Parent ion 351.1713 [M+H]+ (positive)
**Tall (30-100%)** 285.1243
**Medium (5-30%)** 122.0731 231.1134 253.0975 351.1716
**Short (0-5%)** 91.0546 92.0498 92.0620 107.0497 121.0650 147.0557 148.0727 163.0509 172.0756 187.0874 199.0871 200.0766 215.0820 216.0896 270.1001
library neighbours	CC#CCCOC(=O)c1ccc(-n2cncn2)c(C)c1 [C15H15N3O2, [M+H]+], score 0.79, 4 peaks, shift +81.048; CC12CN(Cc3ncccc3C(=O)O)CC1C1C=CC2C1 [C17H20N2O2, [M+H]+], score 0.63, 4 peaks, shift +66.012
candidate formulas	C9H25F2N6O4P (-0.8 ppm), C15H27ClF4O2 (+1.3 ppm), C21H22N2O3 (+2.8 ppm), C16H23ClN6O (+5.2 ppm); 55 CHNOPSFCl formulas within 10 ppm
formula	C21H22N2O3
fragments	285.1243 C16H17N2O3+; 253.0975 C15H13N2O2+; 122.0731 C8H10O+
name	N-[6-(2-methoxy-4-methylphenoxy)pyridin-3-yl]bicyclo[2.2.1]hept-5-ene-2-carboxamide
smiles	COc1cc(C)ccc1Oc1ccc(NC(=O)C2CC3C=CC2C3)cn1
instrument	Bruker timsTOF Pro 2
collision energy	stepped 20/40/60 eV
ccs	193.0
